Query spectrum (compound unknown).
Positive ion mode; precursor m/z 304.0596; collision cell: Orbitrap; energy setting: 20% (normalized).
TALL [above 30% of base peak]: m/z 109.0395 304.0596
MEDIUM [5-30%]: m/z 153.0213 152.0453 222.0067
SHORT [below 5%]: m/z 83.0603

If [M+H]+ is correct, the neutral compound is 304.0596 - 1.0073 = 303.0523 Da.
formula_candidates=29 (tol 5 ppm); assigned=C13H10ClN5O2; error=+0.1 ppm; rdbe=11
Peak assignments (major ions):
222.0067 C9H5ClN3O2+, loss of C4H6N2
153.0213 C7H6ClN2+, loss of C6H5N3O2
109.0395 C5H5N2O+, loss of C8H6ClN3O
Assign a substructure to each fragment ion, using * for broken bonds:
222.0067 *C(=O)Nc1nnc(-c2ccccc2Cl)o1
109.0395 *C(=O)c1ccnn1C
Taken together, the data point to Clc1ccccc1-c1nnc(NC(=O)c2ccnn2C)o1 (C13H10ClN5O2).
